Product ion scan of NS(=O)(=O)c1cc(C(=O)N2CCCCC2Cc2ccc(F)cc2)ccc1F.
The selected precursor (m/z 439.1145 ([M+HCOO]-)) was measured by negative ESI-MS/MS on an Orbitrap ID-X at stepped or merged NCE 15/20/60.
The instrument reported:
61.971   6%
77.966   31%
79.981   12%
90.035   11%
110.041   3%
111.025   5%
153.997   3%
174.003   8%
209.003   3%
263.050   15%
373.102   8%
393.109   100%
